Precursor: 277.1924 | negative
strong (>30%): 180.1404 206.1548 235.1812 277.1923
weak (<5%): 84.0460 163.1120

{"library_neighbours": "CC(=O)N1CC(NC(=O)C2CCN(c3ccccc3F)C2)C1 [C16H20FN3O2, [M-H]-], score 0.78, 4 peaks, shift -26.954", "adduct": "[M-H]-", "candidate_formulas": "C16H26N2O2 (+0.9 ppm), C13H27FN2O3 (-3.2 ppm), C14H31O3P (-5.1 ppm), C15H31ClO2 (-5.7 ppm), C9H23FN8O (+6.4 ppm); 8 CHNOPSFCl formulas within 10 ppm", "formula": "C16H26N2O2", "fragments": "235.1812 C14H23N2O-; 206.1548 C13H20NO-; 180.1404 C11H18NO-", "smiles": "CC(=O)N1CC(NC(=O)CC(C2CCC2)C2CCC2)C1", "instrument": "Bruker timsTOF Pro 2", "collision_energy": "20 eV", "ccs": "174.9"}
